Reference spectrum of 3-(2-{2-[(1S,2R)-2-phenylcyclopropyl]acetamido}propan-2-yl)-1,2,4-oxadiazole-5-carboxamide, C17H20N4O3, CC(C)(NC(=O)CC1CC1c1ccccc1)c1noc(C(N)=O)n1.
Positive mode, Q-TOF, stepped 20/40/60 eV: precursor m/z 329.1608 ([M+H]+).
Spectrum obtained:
# m/z	rel. int.	Annotation
329.162	102	C17H21N4O3+
216.139	159	C14H18NO+
176.108	58	C11H14NO+
171.089	316	C6H11N4O2+
159.081	236	C11H11O+
154.062	171	C6H8N3O2+
144.058	32	C8H6N3+
131.086	999	C10H11+
129.071	86	C10H9+
117.071	592	C9H9+
116.062	138	C9H8+
115.055	213	C9H7+
109.041	53	C5H5N2O+
91.055	630	C7H7+
84.045	48	C4H6NO+
83.061	37	C4H7N2+
